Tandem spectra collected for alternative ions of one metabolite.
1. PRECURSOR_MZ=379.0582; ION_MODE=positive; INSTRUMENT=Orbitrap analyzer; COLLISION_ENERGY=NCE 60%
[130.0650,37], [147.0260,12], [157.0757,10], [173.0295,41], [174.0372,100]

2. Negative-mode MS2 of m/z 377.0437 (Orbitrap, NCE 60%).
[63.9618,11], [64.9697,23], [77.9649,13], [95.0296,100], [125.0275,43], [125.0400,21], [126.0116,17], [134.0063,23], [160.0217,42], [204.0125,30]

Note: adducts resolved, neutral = 378.0509 from 379.0582 as [M+H]+; 378.0510 from 377.0437 as [M-H]-.
Formula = C17H15FN2O3S2
Fragments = from the [M+H]+ precursor, 174.0372 C10H8NS+
Smiles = COc1ccc(F)cc1S(=O)(=O)NCc1cccnc1-c1ccsc1
